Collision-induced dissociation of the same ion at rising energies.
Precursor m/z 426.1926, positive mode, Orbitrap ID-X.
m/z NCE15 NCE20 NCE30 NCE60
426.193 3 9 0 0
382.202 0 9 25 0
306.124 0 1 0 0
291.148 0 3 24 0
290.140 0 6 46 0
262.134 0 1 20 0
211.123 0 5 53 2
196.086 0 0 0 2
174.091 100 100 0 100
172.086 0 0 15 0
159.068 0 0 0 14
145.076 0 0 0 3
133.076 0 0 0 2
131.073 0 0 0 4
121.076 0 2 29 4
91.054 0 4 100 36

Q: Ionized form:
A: [M+H]+
Q: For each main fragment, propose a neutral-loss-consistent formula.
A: 382.202 C23H29ClN3+; 262.134 C17H16N3+; 211.123 C14H15N2+; 174.091 C11H12NO+; 121.076 C7H9N2+; 91.054 C7H7+
Q: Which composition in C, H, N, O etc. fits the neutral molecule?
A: C24H28ClN3O2
Q: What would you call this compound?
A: N-[(2-CHLOROPHENYL)METHYL]-1-[(5-METHOXY-1-METHYL-1H-INDOL-3-YL)METHYL]PIPERIDINE-4-CARBOXAMIDE
Q: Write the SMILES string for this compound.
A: COc1ccc2c(c1)c(CN1CCC(C(=O)NCc3ccccc3Cl)CC1)cn2C
